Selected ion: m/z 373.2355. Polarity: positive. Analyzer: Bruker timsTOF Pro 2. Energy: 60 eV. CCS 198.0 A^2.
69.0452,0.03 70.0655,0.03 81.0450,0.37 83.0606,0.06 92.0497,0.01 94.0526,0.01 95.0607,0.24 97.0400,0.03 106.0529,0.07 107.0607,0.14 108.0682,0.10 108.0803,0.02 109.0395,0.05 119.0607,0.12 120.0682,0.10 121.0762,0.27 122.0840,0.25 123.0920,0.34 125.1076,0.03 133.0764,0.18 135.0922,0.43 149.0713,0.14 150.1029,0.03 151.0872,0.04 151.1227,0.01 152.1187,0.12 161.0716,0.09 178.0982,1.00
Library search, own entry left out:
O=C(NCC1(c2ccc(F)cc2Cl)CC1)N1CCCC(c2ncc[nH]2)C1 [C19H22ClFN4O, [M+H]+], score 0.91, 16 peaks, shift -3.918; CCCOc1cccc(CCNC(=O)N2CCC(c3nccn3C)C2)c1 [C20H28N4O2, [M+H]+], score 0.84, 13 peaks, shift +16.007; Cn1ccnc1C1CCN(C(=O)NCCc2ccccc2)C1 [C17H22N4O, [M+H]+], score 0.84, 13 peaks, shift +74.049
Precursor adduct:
[M+H]+
Which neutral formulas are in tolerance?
C19H28N6O2 (+2.3 ppm), C12H33FN8S2 (+7.7 ppm), C27H29F (+7.8 ppm), C20H33FO5 (-8.0 ppm), C17H27F3N6 (+8.8 ppm); 42 CHNOPSFCl formulas within 10 ppm
Which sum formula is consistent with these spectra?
C19H28N6O2
What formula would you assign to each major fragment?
178.0982 C9H12N3O+; 135.0922 C8H11N2+; 133.0764 C8H9N2+; 123.0920 C7H11N2+; 122.0840 C7H10N2+; 121.0762 C7H9N2+; 95.0607 C5H7N2+; 81.0450 C4H5N2+
In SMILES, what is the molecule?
C1CCCCC1c1noc(C(C)NC(=O)N2CCCC(c3ncc[nH]3)C2)n1
